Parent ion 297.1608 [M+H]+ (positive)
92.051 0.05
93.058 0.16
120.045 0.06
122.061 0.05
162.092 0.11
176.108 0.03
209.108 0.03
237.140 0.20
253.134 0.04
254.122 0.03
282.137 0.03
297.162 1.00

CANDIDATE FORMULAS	C18H20N2O2 (+3.5 ppm), C10H25ClN6S (-5.0 ppm), C11H17FN8O (+8.7 ppm); 23 CHNOPSFCl formulas within 10 ppm
FORMULA	C18H20N2O2
SMILES	COc1ccc(C)c2c1N(C(=O)c1ccc(C)nc1)CCC2
INSTRUMENT	Bruker timsTOF Pro 2
COLLISION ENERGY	stepped 20/40/60 eV
CCS	170.0
